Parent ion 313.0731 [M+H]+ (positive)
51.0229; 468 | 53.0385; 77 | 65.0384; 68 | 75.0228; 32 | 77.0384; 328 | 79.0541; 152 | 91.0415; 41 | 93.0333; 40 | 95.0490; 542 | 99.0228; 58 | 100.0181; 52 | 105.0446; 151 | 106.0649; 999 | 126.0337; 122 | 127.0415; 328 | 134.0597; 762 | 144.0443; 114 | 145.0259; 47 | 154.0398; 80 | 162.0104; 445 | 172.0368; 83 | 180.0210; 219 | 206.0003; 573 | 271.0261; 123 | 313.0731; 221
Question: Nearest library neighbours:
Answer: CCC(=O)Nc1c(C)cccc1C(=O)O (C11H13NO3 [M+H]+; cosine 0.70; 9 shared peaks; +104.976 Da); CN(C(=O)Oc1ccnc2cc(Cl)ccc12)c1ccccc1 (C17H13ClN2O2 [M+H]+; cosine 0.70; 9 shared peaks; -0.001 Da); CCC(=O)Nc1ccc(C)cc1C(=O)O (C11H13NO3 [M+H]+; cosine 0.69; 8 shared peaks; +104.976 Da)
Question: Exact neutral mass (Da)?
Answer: 312.0666
Question: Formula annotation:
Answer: C17H13ClN2O2
Question: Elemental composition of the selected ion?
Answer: C17H14ClN2O2+
Question: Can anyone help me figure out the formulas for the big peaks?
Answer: 206.0003 C10H5ClNO2+; 180.0210 C9H7ClNO+; 162.0104 C9H5ClN+; 134.0597 C8H8NO+; 127.0415 C9H5N+; 106.0649 C7H8N+; 79.0541 C6H7+; 77.0384 C6H5+
Question: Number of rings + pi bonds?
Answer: 12
Question: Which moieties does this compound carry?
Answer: carbamate, benzene ring, pyridine, aryl chloride
Question: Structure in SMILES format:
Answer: CN(C(=O)Oc1ccc(Cl)c2cccnc12)c1ccccc1
Question: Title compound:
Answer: 5-chloro-8-quinolinyl methyl(phenyl)carbamate
Question: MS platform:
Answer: Orbitrap ID-X, MSn scans merged into one pseudo-MS2
Question: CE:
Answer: merged NCE 15/20/30/40/45/60
